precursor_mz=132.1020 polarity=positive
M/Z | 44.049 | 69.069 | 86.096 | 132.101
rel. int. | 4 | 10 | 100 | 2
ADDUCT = [M+H]+
CANDIDATE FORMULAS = C6H13NO2 (+0.7 ppm)
FORMULA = C6H13NO2
DIAGNOSTIC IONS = 86.096 = leucine/isoleucine immonium
NP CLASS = Amino acids and Peptides; Small peptides
SMILES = CCC(C)C(N)C(=O)O
NAME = D-Isoleucine
REPORTED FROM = Caenorhabditis elegans, Homo sapiens and 17 more
INSTRUMENT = Orbitrap ID-X
COLLISION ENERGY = 20% (normalized)
